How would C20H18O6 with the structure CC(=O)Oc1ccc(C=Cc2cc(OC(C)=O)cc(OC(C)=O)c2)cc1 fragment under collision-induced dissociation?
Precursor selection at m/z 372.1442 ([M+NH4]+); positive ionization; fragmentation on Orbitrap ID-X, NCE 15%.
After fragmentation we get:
271.0974,66 [C16H15O4+]
313.1080,100 [C18H17O5+]
355.1184,12 [C20H19O6+]
372.1441,4
